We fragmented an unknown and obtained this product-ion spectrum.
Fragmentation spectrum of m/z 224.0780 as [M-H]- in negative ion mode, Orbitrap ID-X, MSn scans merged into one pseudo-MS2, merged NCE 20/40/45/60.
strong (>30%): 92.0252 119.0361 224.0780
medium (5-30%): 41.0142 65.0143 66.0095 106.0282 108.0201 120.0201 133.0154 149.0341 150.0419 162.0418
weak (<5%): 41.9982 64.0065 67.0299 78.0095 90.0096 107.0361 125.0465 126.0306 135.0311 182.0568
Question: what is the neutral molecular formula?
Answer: C8H11N5O3
Question: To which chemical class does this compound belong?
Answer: Organoheterocyclic compounds > Imidazopyrimidines > Purines and purine derivatives
Question: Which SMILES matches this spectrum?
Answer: Nc1nc(=O)c2ncn(COCCO)c2[nH]1
Question: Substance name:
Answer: acyclovir
